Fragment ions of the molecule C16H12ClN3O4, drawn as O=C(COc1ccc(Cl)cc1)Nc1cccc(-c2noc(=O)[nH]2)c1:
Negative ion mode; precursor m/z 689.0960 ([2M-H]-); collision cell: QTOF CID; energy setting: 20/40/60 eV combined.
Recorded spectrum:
126.997 : 4, 172.053 : 6, 242.049 : 6, 301.039 : 8, 344.045 : 100
Collision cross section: 262.6
